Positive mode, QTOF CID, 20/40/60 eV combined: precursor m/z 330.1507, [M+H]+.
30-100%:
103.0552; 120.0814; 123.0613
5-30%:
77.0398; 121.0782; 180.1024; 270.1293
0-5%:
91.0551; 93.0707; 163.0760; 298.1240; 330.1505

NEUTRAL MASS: 329.1427
CANDIDATE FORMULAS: C14H24ClN5S (-2.0 ppm), C19H20FNO3 (+2.1 ppm), C11H24FN3O5S (+4.1 ppm); 44 CHNOPSFCl formulas within 10 ppm
FORMULA: C19H20FNO3
SMILES: COC(=O)C(Cc1ccccc1)NC(=O)C(C)c1cccc(F)c1
NAME: methyl (2S)-2-[2-(3-fluorophenyl)propanamido]-3-phenylpropanoate
